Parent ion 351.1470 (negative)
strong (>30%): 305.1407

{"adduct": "[M+HCOO]-", "formula": "C18H18N4O", "groups": "lactam; nitrile; benzene ring; pyridine", "smiles": "Cc1cc(NC2CCC(=O)NC2c2ccccc2)ncc1C#N", "instrument": "Orbitrap ID-X", "collision_energy": "15% (normalized)"}
